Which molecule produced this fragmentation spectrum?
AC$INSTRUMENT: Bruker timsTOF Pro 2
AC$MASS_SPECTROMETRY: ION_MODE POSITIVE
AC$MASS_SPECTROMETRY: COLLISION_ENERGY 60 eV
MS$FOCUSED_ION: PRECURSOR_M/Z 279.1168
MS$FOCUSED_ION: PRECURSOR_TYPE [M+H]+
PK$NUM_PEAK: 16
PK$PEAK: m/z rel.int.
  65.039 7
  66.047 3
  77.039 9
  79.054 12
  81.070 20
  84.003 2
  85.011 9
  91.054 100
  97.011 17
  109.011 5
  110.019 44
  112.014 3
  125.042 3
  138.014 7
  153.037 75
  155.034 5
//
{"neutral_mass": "278.1089", "fragments": "153.037 C8H9OS+, 110.019 C6H6S+, 97.011 C5H5S+", "formula": "C14H18N2O2S", "smiles": "CCc1cc(C(=O)N(C)Cc2cc(C)on2)sc1C"}
